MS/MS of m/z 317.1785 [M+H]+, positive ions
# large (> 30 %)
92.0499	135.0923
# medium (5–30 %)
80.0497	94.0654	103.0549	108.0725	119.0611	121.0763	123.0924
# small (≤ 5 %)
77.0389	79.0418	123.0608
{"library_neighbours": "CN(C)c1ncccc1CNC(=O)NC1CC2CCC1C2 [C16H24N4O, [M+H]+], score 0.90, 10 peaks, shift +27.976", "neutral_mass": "316.1699", "formula": "C17H21FN4O", "groups": "urea, benzene ring, pyridine, aryl fluoride", "smiles": "CC(NC(=O)NCc1cccnc1N(C)C)c1ccc(F)cc1", "name": "3-{[2-(dimethylamino)pyridin-3-yl]methyl}-1-[1-(4-fluorophenyl)ethyl]urea", "instrument": "Bruker timsTOF Pro 2", "collision_energy": "60 eV"}
